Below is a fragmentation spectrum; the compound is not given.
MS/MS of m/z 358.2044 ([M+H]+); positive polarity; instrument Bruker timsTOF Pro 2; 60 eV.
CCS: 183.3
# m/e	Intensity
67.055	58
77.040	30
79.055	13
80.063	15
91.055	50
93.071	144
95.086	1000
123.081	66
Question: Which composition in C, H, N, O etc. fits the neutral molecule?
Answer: C19H24FN5O
Question: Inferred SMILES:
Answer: CC1(F)CN(C(=O)C23CCCCC2C3)CCN(c2cnc(C#N)cn2)C1
